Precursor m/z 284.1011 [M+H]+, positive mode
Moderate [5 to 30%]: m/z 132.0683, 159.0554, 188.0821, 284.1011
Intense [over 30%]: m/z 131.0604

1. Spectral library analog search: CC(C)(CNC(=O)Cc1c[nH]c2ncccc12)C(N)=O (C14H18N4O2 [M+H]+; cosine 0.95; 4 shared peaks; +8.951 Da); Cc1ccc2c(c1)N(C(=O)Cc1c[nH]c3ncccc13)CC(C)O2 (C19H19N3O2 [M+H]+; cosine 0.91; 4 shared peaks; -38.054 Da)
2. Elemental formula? C13H12F3N3O
3. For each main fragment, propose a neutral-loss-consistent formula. 188.0821 C10H10N3O+, 132.0683 C8H8N2+, 131.0604 C8H7N2+
4. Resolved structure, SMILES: O=C(Cc1c[nH]c2ncccc12)N1CC(C(F)(F)F)C1
5. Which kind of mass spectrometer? Orbitrap ID-X
6. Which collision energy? NCE 45%
